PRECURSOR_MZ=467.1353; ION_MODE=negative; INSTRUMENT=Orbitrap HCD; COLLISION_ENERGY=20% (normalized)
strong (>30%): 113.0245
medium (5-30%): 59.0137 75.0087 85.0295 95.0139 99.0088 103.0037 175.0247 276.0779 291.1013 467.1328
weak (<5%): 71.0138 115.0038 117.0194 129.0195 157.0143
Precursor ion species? [M-H]-. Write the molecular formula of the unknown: C25H24O9. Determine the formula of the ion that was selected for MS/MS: C25H23O9-. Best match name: Echoside B. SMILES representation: COc1c(-c2ccccc2)cc(OC2OC(C(=O)O)C(O)C(O)C2O)c(-c2ccccc2)c1O. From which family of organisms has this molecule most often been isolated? Streptomycetaceae.
